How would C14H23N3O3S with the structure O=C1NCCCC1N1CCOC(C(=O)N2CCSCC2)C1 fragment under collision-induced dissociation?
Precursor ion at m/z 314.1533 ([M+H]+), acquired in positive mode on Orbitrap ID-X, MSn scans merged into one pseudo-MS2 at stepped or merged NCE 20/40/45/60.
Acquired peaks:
"56.0494","5"[C3H6N+] "58.0651","7"[C3H8N+] "70.0650","35"[C4H8N+] "85.0521","14"[C4H7NO+] "86.0599","26"[C4H8NO+] "104.0527","6"[C4H10NS+] "112.0756","3"[C6H10NO+] "138.0913","14"[C8H12NO+] "155.1178","4"[C8H15N2O+] "183.1129","22"[C9H15N2O2+] "217.1007","36"[C9H17N2O2S+] "314.1530","100"[C14H24N3O3S+]
